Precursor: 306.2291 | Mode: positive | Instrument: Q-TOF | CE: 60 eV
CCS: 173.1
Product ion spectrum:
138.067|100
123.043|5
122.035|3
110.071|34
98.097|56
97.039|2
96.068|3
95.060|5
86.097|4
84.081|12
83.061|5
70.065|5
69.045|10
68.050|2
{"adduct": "[M+H]+", "formula": "C16H27N5O", "smiles": "Cc1cc(NC(=O)N2CCC(CN3CCCCC3)C2)nn1C"}
